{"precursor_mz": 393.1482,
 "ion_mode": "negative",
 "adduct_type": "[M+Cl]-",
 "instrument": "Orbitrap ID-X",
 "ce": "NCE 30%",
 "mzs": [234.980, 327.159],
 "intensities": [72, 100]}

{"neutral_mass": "358.1780", "precursor_ion": "C21H26ClO5-", "fragments": "327.159 C20H23O4-", "formula": "C21H26O5", "rdbe": "9", "class": "Lipids and lipid-like molecules > Steroids and steroid derivatives > Hydroxysteroids", "groups": "ketone, alcohol, steroid-type tetracycle", "smiles": "CC12C=CC(=O)C=C1CCC1C2C(=O)CC2(C)C1CCC2(O)C(=O)CO", "name": "prednisone"}
